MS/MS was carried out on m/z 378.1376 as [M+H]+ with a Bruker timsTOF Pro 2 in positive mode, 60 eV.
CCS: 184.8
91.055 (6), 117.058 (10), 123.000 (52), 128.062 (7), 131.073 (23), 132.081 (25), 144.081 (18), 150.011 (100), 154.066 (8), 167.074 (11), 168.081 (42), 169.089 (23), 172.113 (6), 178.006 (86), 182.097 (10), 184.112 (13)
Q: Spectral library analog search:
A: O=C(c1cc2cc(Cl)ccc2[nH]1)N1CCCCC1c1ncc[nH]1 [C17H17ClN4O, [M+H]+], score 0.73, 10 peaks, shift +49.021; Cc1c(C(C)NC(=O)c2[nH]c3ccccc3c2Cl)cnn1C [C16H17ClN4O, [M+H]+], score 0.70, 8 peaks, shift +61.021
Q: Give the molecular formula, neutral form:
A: C22H20ClN3O
Q: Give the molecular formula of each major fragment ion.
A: 178.006 C9H5ClNO+, 168.081 C12H10N+, 150.011 C8H5ClN+
Q: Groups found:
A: amide, benzene ring, indole, pyrrolidine, aryl chloride
Q: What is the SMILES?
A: c12ccccc1[nH]c(C(=O)N1CCC(c3cn(C)c4ccccc34)C1)c2Cl
